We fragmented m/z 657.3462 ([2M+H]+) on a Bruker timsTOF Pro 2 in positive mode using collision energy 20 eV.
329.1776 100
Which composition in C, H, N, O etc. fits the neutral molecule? C18H21FN4O
